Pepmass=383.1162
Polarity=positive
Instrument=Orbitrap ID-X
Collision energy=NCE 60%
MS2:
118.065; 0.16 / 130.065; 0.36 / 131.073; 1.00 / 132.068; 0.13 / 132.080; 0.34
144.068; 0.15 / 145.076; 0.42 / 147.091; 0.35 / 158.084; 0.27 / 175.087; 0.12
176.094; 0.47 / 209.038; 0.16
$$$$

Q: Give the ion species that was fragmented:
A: [M+H]+
Q: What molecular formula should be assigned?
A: C19H18N4O3S
Q: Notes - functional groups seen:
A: lactam; aniline nitrogen; sulfonamide; benzene ring; pyrazole
Q: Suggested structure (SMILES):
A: O=C1CCCc2cc(NS(=O)(=O)c3cnn(-c4ccccc4)c3)ccc2N1
